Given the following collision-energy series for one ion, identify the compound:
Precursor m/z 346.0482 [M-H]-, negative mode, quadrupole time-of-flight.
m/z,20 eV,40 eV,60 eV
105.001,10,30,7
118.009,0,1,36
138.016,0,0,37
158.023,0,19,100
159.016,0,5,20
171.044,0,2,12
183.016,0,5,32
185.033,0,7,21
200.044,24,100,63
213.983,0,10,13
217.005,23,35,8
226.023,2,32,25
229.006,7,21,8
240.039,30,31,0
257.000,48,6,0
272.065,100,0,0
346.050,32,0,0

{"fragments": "257.000 C10H4F3N2OS-, 217.005 C8H4F3N2S-, 213.983 C8HF3N2S-, 185.033 C8H4F3N2-, 183.016 C8H2F3N2-, 158.023 C7H3F3N-, 138.016 C7H2F2N-", "formula": "C13H12F3N3O3S", "smiles": "CCOC(=O)NC(=O)CSc1nc(C)cc(C(F)(F)F)c1C#N", "name": "ethyl N-(2-{[3-cyano-6-methyl-4-(trifluoromethyl)pyridin-2-yl]sulfanyl}acetyl)carbamate"}
